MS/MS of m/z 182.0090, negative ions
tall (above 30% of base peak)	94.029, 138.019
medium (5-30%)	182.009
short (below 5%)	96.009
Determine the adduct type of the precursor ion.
[M-H]-
Which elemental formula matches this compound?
C7H5NO5
Rings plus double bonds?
6
Any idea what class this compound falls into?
Pyridines and derivatives / Pyridinecarboxylic acids and derivatives
Assigned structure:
O=C(O)c1cc(=O)cc(C(=O)O)[nH]1
What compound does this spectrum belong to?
Chelidamic acid
Instrument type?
Orbitrap ID-X
Which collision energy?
NCE 20
